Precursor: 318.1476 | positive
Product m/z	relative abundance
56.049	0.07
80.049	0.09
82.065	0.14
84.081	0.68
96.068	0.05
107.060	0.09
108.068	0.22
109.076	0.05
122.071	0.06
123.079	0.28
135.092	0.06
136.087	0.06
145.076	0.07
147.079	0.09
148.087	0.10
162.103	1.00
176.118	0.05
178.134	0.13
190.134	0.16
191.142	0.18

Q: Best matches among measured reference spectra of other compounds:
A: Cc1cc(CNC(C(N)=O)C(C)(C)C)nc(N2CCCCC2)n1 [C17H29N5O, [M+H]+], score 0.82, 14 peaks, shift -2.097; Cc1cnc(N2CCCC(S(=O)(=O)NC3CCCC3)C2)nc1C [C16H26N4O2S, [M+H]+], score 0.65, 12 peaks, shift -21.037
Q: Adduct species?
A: [M+H]+
Q: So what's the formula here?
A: C16H20ClN5
Q: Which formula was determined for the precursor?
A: C16H21ClN5+
Q: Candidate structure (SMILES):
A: Cc1cc(CNc2ccc(Cl)cn2)nc(N2CCCCC2)n1
Q: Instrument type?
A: Orbitrap ID-X
Q: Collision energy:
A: 60% (normalized)
